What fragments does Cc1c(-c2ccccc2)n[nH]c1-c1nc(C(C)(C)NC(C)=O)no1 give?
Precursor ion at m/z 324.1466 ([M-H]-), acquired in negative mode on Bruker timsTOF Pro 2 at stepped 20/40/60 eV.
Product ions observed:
| m/z | rel. int. | ion |
|---|---|---|
| 324.1465 | 88 | C17H18N5O2- |
| 282.1365 | 2 | C15H16N5O- |
| 264.1253 | 6 | C15H14N5- |
| 225.0785 | 100 | C12H9N4O- |
| 198.0672 | 8 |  |
| 182.0723 | 12 |  |
| 157.0774 | 46 | C10H9N2- |
